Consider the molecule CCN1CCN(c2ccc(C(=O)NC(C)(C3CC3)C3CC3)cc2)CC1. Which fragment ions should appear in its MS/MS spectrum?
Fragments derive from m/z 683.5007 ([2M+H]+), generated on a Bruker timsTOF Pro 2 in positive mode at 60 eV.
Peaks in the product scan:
+ <5%:
81.0703 [C6H9+]	191.1542 [C12H19N2+]
++ 5-30%:
67.0545 [C5H7+]	109.1020 [C8H13+]	217.1357 [C13H17N2O+]
+++ >30%:
234.1613 [C13H20N3O+]	342.2549 [C21H32N3O+]
